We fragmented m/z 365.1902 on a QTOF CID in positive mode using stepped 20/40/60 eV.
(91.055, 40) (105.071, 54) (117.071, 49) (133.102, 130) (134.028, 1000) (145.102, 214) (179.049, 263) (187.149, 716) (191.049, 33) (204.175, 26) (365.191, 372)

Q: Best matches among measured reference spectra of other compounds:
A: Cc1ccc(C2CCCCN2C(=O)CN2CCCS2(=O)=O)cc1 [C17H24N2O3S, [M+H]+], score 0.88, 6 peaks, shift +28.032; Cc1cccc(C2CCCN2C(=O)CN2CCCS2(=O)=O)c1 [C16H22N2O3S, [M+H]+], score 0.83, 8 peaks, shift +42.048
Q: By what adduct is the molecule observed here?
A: [M+H]+
Q: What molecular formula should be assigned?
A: C19H28N2O3S
Q: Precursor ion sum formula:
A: C19H29N2O3S+
Q: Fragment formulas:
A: 187.149 C14H19+; 145.102 C11H13+; 134.028 C4H8NO2S+
Q: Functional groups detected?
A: amide, sulfonamide, benzene ring, piperidine
Q: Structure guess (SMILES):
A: c1cc(C2CCCCN2C(=O)CN2CCCS2(=O)=O)ccc1C(C)C
